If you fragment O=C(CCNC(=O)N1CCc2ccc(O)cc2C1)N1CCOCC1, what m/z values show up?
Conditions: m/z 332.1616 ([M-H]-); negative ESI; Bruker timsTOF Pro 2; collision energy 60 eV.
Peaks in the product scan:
low abundance (up to 5%):
121.0665 [C8H9O-] / 144.0459 [C9H6NO-]
less abundant (5 to 30%):
146.0613 [C9H8NO-]
abundant (over 30%):
119.0501 [C8H7O-] / 148.0772 [C9H10NO-]
